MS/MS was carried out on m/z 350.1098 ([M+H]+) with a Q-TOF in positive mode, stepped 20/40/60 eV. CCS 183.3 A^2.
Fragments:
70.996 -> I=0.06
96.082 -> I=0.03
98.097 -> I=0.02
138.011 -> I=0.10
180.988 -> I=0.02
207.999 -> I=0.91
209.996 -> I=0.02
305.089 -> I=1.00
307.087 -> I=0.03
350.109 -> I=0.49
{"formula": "C17H20ClN3OS", "fragments": "305.089 C16H18ClN2S+; 207.999 C10H7ClNS+", "smiles": "CC1(C(N)=O)CCCCN1Cc1csc(-c2ccc(Cl)cc2)n1"}
